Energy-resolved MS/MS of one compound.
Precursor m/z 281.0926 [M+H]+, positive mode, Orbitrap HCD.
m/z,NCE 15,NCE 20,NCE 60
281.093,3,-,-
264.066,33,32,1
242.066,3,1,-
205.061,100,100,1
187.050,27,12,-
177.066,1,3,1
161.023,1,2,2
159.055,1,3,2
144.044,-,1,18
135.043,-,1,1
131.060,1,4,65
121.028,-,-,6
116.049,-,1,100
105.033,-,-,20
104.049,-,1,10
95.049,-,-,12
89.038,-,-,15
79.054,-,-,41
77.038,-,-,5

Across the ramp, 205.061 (C10H9N2O3+) is the base peak at the low end and 116.049 (C8H6N+) at the high end.
Fragments: 264.066 C16H10NO3+, 205.061 C10H9N2O3+, 187.050 C10H7N2O2+, 144.044 C9H6NO+, 116.049 C8H6N+, 95.049 C6H7O+, 79.054 C6H7+
Formula: C16H12N2O3
Smiles: NC(=O)c1nc(-c2ccccc2)oc1Oc1ccccc1
